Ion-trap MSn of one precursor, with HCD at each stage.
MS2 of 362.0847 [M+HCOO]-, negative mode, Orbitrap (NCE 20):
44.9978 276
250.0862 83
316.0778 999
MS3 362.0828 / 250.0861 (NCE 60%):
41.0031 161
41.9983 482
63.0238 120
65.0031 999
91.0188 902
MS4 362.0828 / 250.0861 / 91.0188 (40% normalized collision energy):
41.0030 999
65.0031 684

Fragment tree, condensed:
C18H14F2NO5-, minus C2H2F2O3 gives C16H12NO2-, minus C10H9NO gives C6H3O-
MolecularFormula: C17H13F2NO3
Structure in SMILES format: O=C(NC1Cc2ccccc2C1)c1ccc2c(c1)OC(F)(F)O2
